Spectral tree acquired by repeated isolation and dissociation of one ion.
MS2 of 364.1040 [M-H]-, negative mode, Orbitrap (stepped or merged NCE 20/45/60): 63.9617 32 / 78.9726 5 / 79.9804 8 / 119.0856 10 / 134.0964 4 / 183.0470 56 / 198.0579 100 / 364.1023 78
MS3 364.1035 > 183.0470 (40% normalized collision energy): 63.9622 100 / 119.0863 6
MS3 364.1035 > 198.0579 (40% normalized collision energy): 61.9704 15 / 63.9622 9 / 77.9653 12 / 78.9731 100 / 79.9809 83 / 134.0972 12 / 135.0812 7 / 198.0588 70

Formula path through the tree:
C18H22NO3S2- -(C9H10OS)-> C9H12NO2S-
Question: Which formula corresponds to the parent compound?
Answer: C18H23NO3S2
Question: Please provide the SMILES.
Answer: Cc1cc(C)c(S(=O)(=O)NCC2(O)CCCc3sccc32)cc1C
